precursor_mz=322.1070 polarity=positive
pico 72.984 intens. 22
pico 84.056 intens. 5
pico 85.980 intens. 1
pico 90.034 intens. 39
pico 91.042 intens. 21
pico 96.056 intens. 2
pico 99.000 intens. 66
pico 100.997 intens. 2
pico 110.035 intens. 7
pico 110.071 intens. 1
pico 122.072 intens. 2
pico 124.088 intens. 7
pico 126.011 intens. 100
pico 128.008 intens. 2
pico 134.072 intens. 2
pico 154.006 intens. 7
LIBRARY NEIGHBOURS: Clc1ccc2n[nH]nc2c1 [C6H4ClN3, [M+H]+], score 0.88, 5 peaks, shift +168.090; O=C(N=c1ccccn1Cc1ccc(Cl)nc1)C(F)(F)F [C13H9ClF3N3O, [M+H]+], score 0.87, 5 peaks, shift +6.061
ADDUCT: [M+H]+
NEUTRAL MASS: 321.0993
FORMULA: C14H16ClN5O2
FRAGMENTS: 126.011 C6H5ClN+; 91.042 C6H5N+; 90.034 C6H4N+
SMILES: Cc1n[nH]c(C2OCCC2NC(=O)c2cncc(Cl)c2C)n1
INSTRUMENT: Bruker timsTOF Pro 2
COLLISION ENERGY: 60 eV
CCS: 174.2
